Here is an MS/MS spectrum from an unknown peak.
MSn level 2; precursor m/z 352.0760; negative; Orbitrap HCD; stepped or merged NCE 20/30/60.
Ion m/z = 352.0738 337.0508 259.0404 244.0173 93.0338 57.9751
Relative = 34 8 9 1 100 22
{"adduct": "[M-H]-", "neutral_mass": "353.0834", "precursor_ion": "C18H14N3O3S-", "formula": "C18H15N3O3S", "rdbe": "13", "smiles": "C(Oc1ccccc1)c1nc2scc(-c3cc(OC)ccc3O)n2n1"}
